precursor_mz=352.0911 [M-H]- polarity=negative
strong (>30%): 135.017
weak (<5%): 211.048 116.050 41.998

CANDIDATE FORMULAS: C8H18F3N5O5S (+0.9 ppm), C16H14F3N3O3 (-1.0 ppm), C8H22Cl2FN7OS (+4.6 ppm); 53 CHNOPSFCl formulas within 5 ppm
FORMULA: C16H14F3N3O3
FRAGMENTS: 211.048 C10H6F3N2-, 135.017 C4H2F3N2-
SMILES: O=C(O)C1CCN(C(=O)c2cccc(-n3ccc(C(F)(F)F)n3)c2)C1
INSTRUMENT: Orbitrap ID-X
COLLISION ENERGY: NCE 60%
